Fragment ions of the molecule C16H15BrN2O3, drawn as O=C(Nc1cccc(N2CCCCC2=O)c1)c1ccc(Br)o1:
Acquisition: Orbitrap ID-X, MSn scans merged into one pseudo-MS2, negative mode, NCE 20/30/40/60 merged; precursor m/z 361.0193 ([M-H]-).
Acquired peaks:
41.9984	9	CNO-
65.0031	7	C4HO-
65.9984	54
78.9184	100	Br-
131.0614	3	C8H7N2-
159.0562	12	C9H7N2O-
189.0281	2
215.0827	4	C12H11N2O2-
281.0932	6	C16H13N2O3-
361.0188	45	C16H14BrN2O3-
